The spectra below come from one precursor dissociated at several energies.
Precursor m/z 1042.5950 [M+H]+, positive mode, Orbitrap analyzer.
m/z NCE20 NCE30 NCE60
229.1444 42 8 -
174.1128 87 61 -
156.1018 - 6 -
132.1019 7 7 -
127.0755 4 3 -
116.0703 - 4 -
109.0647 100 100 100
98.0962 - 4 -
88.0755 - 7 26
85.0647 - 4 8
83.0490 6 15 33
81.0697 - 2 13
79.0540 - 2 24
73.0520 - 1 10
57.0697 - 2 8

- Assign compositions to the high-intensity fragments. 229.1444 C12H21O4+, 109.0647 C7H9O+, 88.0755 C4H10NO+, 83.0490 C5H7O+, 81.0697 C6H9+, 79.0540 C6H7+
- Give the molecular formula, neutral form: C53H87NO19
- Identity: Tylvalosin
- Please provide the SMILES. CCC1OC(=O)CC(OC(C)=O)C(C)C(OC2OC(C)C(OC3CC(C)(O)C(OC(=O)CC(C)C)C(C)O3)C(N(C)C)C2O)C(CC=O)CC(C)C(=O)C=CC(C)=CC1COC1OC(C)C(O)C(OC)C1OC
